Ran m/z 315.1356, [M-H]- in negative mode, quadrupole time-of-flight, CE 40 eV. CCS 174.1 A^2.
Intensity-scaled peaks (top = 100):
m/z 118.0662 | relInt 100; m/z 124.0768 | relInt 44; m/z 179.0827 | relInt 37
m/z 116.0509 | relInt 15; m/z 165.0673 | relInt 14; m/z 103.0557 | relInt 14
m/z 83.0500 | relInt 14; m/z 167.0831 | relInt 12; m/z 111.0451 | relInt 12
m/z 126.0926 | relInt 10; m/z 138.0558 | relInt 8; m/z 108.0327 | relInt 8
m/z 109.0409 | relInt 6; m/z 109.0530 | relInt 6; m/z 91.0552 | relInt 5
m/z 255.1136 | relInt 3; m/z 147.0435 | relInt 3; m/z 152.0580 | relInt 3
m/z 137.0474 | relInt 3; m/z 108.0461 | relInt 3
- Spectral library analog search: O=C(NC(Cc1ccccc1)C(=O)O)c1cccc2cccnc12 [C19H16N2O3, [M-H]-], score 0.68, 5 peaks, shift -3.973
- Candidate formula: C17H20N2O4
- Peak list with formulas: 179.0827 C9H11N2O2-; 124.0768 C7H10NO-; 118.0662 C8H8N-
- Known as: 2-{[3-methyl-5-(propan-2-yl)-1,2-oxazol-4-yl]formamido}-3-phenylpropanoic acid
- Any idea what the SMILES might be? Cc1noc(C(C)C)c1C(=O)NC(Cc1ccccc1)C(=O)O
